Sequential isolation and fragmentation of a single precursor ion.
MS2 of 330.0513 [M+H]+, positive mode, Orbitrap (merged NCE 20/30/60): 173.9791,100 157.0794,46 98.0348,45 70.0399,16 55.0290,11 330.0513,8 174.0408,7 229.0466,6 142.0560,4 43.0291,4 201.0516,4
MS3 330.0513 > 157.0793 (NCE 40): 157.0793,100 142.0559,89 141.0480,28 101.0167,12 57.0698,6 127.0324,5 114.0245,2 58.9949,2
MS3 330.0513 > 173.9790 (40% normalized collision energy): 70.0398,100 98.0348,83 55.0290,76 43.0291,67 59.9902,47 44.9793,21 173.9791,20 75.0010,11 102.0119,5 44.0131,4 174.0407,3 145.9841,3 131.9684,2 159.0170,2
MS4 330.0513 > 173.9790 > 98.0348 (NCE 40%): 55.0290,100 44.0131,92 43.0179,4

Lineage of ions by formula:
C11H16N5OS3+ -(C4H3N3OS2)-> C7H13N2S+
C11H16N5OS3+ -(C7H12N2S)-> C4H4N3OS2+
Question: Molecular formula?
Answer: C11H15N5OS3
Question: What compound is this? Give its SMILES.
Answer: CC(C)(C)c1csc(NC(=O)CSc2nnc(N)s2)n1
Question: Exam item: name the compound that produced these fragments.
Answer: 2-[(5-amino-1,3,4-thiadiazol-2-yl)sulfanyl]-N-(4-tert-butyl-1,3-thiazol-2-yl)acetamide
